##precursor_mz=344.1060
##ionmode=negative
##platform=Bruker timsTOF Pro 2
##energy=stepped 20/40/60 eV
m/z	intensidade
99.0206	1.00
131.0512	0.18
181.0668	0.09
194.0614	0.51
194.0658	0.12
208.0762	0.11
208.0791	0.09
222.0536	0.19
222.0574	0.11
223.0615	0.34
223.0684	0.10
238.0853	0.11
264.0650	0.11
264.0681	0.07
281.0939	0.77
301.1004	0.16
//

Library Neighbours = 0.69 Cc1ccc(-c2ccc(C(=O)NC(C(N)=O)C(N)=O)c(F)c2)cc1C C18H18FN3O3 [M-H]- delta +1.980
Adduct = [M-H]-
Formula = C17H16FN3O4
Fragments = 301.1004 C16H14FN2O3-; 208.0762 C14H10NO-; 194.0614 C13H8NO-
Rdbe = 11
Groups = amide, methoxy, benzene ring, aryl fluoride
Smiles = COc1ccc(-c2ccc(C(=O)NC(C(N)=O)C(N)=O)c(F)c2)cc1
